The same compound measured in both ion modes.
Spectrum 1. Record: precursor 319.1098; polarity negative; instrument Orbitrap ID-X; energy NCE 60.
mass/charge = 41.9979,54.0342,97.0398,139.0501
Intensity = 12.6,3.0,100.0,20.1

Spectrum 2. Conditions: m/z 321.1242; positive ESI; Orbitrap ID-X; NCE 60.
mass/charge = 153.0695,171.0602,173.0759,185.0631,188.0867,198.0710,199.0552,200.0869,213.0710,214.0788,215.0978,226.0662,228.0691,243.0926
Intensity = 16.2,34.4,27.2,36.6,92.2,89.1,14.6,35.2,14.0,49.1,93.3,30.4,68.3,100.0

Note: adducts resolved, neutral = 320.1171 from 319.1098 as [M-H]-; 320.1169 from 321.1242 as [M+H]+.
What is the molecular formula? C16H17FN2O4. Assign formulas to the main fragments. from the [M+H]+ precursor, 243.0926 C14H12FN2O+, 228.0691 C13H9FN2O+, 226.0662 C14H9FNO+, 215.0978 C13H12FN2+, 173.0759 C12H10F+. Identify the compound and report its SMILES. COC(=O)C1C(c2cccc(F)c2)c2c([nH][nH]c2=O)CC1(C)O.
